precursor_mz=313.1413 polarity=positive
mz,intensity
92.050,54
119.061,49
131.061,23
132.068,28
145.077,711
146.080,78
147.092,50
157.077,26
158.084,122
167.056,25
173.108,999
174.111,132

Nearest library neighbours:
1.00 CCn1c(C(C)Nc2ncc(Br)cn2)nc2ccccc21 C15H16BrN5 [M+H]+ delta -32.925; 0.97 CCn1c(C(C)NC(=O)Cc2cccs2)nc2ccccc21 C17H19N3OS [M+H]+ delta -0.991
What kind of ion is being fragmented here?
[M+H]+
Candidate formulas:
C15H16N6O2 (+1.8 ppm), C10H16F4N6O (+5.9 ppm), C17H22F2OS (-6.1 ppm), C10H14F2N10 (-9.8 ppm); 43 CHNOPSFCl formulas within 10 ppm
Formula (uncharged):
C15H16N6O2
MS2 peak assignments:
173.108 C11H13N2+; 158.084 C10H10N2+; 147.092 C9H11N2+; 145.077 C9H9N2+; 119.061 C7H7N2+
SMILES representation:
CCn1c(C(C)Nc2ncc([N+](=O)[O-])cn2)nc2ccccc21
Exam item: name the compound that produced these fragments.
N-[1-(1-ethyl-1H-1,3-benzodiazol-2-yl)ethyl]-5-nitropyrimidin-2-amine
Instrument:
Bruker timsTOF Pro 2
CE:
40 eV
Collision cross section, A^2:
173.6
